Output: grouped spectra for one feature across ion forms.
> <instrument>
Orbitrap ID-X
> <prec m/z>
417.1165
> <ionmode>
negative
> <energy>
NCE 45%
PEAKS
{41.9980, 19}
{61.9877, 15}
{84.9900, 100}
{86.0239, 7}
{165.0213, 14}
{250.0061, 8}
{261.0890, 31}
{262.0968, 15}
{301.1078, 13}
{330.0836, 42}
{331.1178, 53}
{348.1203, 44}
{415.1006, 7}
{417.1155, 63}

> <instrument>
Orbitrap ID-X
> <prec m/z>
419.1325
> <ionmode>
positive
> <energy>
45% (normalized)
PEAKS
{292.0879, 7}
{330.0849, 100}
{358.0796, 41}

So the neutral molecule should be 418.1238 from 417.1165 as [M-H]-; 418.1252 from 419.1325 as [M+H]+.
formula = C20H17F3N4O3
fragments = from the [M+H]+ precursor, 358.0796 C18H11F3N3O2+; 330.0849 C17H11F3N3O+; 292.0879 C17H11FN3O+
class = Diazines / Pyrimidines and pyrimidine derivatives
smiles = c1ccc(-c2cc(Nc3ccc(OC(F)(F)F)cc3)ncn2)cc1C(=O)NCCO
name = GNF-5
